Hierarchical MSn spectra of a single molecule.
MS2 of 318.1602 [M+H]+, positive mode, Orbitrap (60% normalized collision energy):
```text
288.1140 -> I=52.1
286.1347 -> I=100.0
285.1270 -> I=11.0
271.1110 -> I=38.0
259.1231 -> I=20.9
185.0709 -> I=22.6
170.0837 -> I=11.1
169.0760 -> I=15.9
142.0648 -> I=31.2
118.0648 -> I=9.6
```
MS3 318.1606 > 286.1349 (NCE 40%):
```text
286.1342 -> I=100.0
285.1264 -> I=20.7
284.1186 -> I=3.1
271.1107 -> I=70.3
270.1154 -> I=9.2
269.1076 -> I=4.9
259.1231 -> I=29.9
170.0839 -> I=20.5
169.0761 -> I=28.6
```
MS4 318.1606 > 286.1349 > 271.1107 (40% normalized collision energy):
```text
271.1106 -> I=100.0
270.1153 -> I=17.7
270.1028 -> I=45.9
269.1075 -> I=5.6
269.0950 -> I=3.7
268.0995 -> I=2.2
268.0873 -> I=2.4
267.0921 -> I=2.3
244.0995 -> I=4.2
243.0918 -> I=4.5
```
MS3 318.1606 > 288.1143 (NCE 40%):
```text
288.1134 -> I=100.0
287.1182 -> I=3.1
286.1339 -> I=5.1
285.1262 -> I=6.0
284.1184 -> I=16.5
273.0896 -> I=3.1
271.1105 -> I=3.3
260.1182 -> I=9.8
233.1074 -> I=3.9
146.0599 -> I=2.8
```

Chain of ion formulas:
C20H20N3O+ -(CH4O)-> C19H16N3+ -(CH3)-> C18H13N3+
C20H20N3O+ -(C2H6)-> C18H14N3O+
- Molecular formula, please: C20H19N3O
- Give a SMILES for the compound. [nH]1c(C)cc(C)c1C=c1[nH]c(=C2C=c3ccccc3=N2)cc1OC
- Identity: Obatoclax
